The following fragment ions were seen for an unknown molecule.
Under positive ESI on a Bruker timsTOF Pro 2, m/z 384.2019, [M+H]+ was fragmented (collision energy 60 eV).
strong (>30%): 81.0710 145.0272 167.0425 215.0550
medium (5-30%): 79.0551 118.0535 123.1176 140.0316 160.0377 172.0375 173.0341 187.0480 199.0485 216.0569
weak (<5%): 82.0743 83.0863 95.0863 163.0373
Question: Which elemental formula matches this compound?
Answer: C18H24F3N5O
Question: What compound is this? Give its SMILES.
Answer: CC(CO)(NCc1nnnn1-c1ccc(C(F)(F)F)cc1)C1CCCCC1
Question: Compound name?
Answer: 2-cyclohexyl-2-[({1-[4-(trifluoromethyl)phenyl]-1H-1,2,3,4-tetrazol-5-yl}methyl)amino]propan-1-ol
